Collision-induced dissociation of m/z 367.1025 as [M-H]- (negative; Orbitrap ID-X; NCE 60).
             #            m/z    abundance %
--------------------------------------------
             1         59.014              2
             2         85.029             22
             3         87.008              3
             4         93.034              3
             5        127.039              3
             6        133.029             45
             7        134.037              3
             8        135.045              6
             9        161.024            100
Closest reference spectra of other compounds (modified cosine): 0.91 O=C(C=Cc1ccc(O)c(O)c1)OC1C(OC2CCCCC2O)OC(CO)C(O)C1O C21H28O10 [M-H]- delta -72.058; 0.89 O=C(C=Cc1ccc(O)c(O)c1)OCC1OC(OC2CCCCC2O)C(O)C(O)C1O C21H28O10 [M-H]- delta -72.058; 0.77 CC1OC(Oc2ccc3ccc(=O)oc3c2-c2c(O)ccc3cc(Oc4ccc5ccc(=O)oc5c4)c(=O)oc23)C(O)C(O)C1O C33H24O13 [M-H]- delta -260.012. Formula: C17H20O9. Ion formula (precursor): C17H19O9-. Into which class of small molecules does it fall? Organooxygen compounds / Alcohols and polyols. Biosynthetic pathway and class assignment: Shikimates and Phenylpropanoids; Phenylpropanoids (C6-C3). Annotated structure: C(=O)(OC)C1(O)CC(O)C(O)C(OC(=O)C=Cc2ccc(O)c(O)c2)C1.
